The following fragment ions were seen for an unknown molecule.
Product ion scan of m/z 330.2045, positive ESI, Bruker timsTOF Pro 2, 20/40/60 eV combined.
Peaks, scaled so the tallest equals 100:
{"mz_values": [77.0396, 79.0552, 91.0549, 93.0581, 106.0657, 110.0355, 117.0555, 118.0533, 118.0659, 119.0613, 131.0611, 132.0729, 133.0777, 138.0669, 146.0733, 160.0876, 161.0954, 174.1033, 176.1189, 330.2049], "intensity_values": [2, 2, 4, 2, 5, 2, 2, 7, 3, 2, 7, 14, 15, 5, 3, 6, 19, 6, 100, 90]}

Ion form [M+H]+; neutral M computed as 330.2045 - 1.0073 = 329.1972.
There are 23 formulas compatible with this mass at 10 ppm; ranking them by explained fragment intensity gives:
C16H23N7O +2.5 ppm, 85%
C13H24FN7O2 -1.0 ppm, 83%
C14H28N5O2P -2.5 ppm, 83%
C13H27N7OS -7.8 ppm, 83%
C9H28N7O4P +9.7 ppm, 75%
C16H23N7O accounts for the largest share of fragment intensity and is selected (+2.5 ppm, RDBE 9).
Going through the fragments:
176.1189 C10H14N3+, loss of C6H10N4O
174.1033 C10H12N3+, loss of C6H12N4O
160.0876 C9H10N3+, loss of C7H14N4O
146.0733 C8H8N3+, loss of C8H16N4O
138.0669 C6H8N3O+, loss of C10H16N4
133.0777 C8H9N2+, loss of C8H15N5O
131.0611 C8H7N2+, loss of C8H17N5O
118.0533 C7H6N2+, loss of C9H18N5O
Cleaved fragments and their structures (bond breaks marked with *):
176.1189 *CCCC(*)c1ccc(N(C)C)nn1
174.1033 *CCCC(*)c1ccc(N(C)C)nn1
160.0876 *CCC(*)c1ccc(N(C)C)nn1
146.0733 *c1ccc(C2CCCN2*)nn1
The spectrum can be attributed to 6-[1-(2-ethyl-5-methyl-2H-1,2,3-triazole-4-carbonyl)pyrrolidin-2-yl]-N,N-dimethylpyridazin-3-amine, C16H23N7O, n1nc(N(C)C)ccc1C1CCCN1C(=O)c1nn(CC)nc1C.
